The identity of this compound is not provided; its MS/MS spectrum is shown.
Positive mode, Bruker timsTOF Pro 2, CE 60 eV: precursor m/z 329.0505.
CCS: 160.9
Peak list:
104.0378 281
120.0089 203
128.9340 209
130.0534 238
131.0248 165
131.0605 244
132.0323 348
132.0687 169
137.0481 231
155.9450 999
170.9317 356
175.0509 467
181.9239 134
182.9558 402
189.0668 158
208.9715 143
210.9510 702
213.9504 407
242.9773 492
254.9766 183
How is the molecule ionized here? [M+H]+
What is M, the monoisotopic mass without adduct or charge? 328.0423
Molecular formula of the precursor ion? C13H18BrN2O3+
Which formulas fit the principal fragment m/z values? 242.9773 C8H8BrN2O2+, 213.9504 C7H5BrNO2+, 210.9510 C7H4BrN2O+, 182.9558 C6H4BrN2+, 175.0509 C9H7N2O2+, 170.9317 C5H2BrNO+, 155.9450 C5H3BrN+, 132.0323 C7H4N2O+
m/z 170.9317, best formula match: C5H2BrNO+
Loss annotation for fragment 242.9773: C5H10O
Based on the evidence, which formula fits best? C13H17BrN2O3
In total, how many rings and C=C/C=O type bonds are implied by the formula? 6
What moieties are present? ester, methoxy, aniline nitrogen, pyridine, piperidine, aryl bromide
What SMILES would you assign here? COC(=O)c1ccnc(N2CCC(OC)CC2)c1Br
